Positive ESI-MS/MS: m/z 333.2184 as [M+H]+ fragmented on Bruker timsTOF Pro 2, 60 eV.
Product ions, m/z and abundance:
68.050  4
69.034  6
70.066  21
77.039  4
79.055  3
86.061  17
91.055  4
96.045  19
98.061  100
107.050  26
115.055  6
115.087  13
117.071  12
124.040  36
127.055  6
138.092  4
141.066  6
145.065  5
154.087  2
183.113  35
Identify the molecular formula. C19H28N2O3. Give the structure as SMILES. CC(C)(C)c1ccc(OCCCC(=O)N2CCC(C(N)=O)C2)cc1.
